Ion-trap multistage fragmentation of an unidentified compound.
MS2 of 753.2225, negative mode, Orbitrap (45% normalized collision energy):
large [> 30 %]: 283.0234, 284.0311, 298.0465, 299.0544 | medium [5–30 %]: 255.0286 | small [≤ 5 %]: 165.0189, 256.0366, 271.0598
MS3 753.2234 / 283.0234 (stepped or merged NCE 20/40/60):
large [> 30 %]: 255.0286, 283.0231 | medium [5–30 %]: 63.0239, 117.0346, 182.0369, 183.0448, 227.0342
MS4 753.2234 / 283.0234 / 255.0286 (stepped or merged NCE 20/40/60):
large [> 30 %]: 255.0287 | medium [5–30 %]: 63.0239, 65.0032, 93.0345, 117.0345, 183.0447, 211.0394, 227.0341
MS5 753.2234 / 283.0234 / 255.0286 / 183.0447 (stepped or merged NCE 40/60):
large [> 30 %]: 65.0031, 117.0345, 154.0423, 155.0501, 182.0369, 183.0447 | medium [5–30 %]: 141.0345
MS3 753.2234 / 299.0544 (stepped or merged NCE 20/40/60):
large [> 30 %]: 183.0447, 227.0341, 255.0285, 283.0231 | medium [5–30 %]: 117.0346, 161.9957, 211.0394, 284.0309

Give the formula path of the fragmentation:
C34H41O19-, minus C19H34O13 gives C15H7O6-, minus CO gives C14H7O5-
C34H41O19-, minus C18H30O13 gives C16H11O6-
{"adduct": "[M-H]-", "formula": "C34H42O19", "class": "Flavonoid glycosides", "np_class": "Shikimates and Phenylpropanoids; Flavonoids; Flavonols", "smiles": "COc1cc(O)c2c(=O)c(OC3OC(COC4OC(C)C(O)C(OC5OC(C)C(O)C(O)C5O)C4O)C(O)C(O)C3O)c(-c3ccc(O)cc3)oc2c1", "name": "Catharticin", "main_genus": "Rhamnus"}
